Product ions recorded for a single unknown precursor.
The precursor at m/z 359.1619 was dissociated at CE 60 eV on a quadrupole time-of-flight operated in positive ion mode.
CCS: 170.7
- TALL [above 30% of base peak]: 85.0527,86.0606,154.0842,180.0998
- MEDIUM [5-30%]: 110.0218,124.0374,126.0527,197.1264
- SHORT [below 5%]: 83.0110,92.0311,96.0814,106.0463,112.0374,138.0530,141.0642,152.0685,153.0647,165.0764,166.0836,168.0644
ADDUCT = [M+H]+
FORMULA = C14H25F3N2O3S
SMILES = CC1(C)CN(CC(F)(F)F)CCN1C(=O)CS(=O)(=O)C(C)(C)C
NAME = 1-[2,2-dimethyl-4-(2,2,2-trifluoroethyl)piperazin-1-yl]-2-(2-methylpropane-2-sulfonyl)ethan-1-one
